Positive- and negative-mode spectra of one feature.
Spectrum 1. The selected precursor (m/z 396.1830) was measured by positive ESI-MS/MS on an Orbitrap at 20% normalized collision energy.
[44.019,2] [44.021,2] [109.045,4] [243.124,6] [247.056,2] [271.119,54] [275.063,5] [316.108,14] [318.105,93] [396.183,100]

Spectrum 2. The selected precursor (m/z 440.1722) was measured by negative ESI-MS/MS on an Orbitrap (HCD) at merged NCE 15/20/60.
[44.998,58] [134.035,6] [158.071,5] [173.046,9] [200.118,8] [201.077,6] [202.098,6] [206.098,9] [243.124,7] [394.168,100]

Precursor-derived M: 395.1757 from 396.1830 as [M+H]+; 395.1740 from 440.1722 as [M+HCOO]-.
Q: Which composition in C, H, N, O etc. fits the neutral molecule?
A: C21H22FN5O2
Q: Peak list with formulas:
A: from the [M+H]+ precursor, 271.119 C14H15N4O2+; 243.124 C13H15N4O+; 109.045 C7H6F+
Q: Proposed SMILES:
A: Cc1noc(-c2ccc(N3CCCC(C(=O)NCc4ccc(F)cc4)C3)nc2)n1
